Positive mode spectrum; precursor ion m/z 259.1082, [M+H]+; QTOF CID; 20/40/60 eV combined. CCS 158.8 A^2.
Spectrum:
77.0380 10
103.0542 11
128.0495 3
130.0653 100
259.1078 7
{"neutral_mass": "258.1004", "precursor_ion": "C14H15N2O3+", "fragments": "130.0653 C9H8N+; 77.0380 C6H5+", "diagnostic_ions": "77.0380 = phenyl", "formula": "C14H14N2O3", "rdbe": "9", "groups": "carboxylic acid; amide; benzene ring; indole", "smiles": "O=C(O)C1CN(C(=O)Cn2ccc3ccccc32)C1"}
